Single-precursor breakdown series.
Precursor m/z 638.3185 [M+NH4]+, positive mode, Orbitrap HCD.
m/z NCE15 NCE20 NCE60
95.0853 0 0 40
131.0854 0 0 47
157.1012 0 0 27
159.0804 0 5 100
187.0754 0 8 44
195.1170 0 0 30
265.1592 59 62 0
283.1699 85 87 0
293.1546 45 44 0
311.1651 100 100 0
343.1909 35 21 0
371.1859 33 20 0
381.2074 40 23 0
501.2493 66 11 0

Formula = C32H44O12
Smiles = C=C1C(OC(C)=O)C(OC(=O)C(C)C)C(=O)C(C)(C)C=CC(C)C(=O)C2(OC(C)=O)CC(C)C(OC(C)=O)C2C1OC(C)=O
Main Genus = Euphorbia
